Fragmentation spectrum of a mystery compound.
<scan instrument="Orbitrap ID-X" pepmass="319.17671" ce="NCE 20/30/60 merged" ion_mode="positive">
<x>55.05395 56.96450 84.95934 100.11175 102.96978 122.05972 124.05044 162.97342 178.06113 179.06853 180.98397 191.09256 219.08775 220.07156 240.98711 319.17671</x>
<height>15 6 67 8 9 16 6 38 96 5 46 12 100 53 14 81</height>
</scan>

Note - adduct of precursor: [M+H-H2O]+
Mass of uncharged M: 336.1798
Q: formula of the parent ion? C16H23N4O3+
What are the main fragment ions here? 220.07156 C10H10N3O3+, 219.08775 C10H11N4O2+, 191.09256 C9H11N4O+, 178.06113 C8H8N3O2+, 124.05044 C5H6N3O+, 122.05972 C7H8NO+, 100.11175 C6H14N+, 55.05395 C4H7+
Peak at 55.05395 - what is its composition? C4H7+
Fragment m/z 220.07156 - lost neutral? C6H13N
Molecular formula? C16H24N4O4
What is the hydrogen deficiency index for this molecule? 7
Structural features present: amide, alcohol, pyrazole, pyrimidine
Please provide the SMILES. CCC(C)C(CO)NC(=O)CCc1c(C)[nH]c2cc(=O)[nH]n2c1=O
